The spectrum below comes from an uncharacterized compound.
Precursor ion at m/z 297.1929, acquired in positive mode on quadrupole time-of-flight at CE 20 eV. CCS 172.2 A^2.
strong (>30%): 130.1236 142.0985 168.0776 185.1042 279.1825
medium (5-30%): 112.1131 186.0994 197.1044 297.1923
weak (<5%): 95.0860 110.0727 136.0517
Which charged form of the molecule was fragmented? [M+H]+. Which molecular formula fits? C14H24N4O3. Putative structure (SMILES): COCCn1ccc(NC(=O)NCC2CCCCC2O)n1.
